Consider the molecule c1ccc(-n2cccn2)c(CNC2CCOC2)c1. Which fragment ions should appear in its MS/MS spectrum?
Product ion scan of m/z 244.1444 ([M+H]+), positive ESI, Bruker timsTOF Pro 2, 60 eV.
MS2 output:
dominant (above 30% of base peak): 77.039 [C6H5+] / 103.055 [C8H7+] / 117.058 [C8H7N+] / 130.066 [C9H8N+]
intermediate (5-30%): 89.039 [C7H5+] / 90.047 [C7H6+] / 102.047 [C8H6+] / 155.061 [C10H7N2+] / 156.068 [C10H8N2+]
minor (below 5%): 157.076 [C10H9N2+]
